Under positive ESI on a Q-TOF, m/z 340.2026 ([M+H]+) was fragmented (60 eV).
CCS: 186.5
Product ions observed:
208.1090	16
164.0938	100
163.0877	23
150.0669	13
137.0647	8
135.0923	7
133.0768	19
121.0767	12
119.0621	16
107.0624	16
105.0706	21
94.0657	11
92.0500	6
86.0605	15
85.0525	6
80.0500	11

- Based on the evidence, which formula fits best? C20H25N3O2
- What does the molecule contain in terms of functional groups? amide, aniline nitrogen, benzene ring, pyridine, morpholine
- Annotated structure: Cc1ccccc1CC(C)NC(=O)c1cncc(N2CCOCC2)c1
